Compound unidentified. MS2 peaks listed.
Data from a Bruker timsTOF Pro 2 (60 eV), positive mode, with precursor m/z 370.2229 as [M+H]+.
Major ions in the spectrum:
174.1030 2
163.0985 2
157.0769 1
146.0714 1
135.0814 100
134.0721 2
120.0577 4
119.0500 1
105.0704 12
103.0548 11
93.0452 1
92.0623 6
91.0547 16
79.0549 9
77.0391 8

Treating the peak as [M+H]+ leaves a neutral of 370.2229 - 1.0073 = 369.2156 Da.
Candidate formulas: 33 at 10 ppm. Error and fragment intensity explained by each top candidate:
C15H28ClN9 0.0 ppm, 100%
C20H27N5O2 -2.3 ppm, 100%
C17H28FN5O3 -5.4 ppm, 100%
C18H32N3O3P -6.8 ppm, 100%
C20H27N5O2 or C15H28ClN9? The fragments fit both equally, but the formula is C20H27N5O2 (-2.3 ppm, RDBE 10).
Sub-formulas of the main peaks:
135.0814 C9H11O+, loss of C11H17N5O
105.0704 C8H9+, loss of C12H19N5O2
103.0548 C8H7+, loss of C12H21N5O2
92.0623 C7H8+, loss of C13H20N5O2
91.0547 C7H7+, loss of C13H21N5O2; benzyl/tropylium
79.0549 C6H7+, loss of C14H21N5O2
77.0391 C6H5+, loss of C14H23N5O2; phenyl
Here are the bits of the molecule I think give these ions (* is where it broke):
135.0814 *Cc1cc(OC)ccc1C
105.0704 *Cc1cc(*)ccc1C
103.0548 *Cc1cc(*)ccc1C
92.0623 *c1ccc(C)c(*)c1
Structure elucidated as COc1ccc(C)c(CNC2CCN(c3nc(C(N)=O)nc(C)c3C)C2)c1; its formula is C20H27N5O2.
Mirror-image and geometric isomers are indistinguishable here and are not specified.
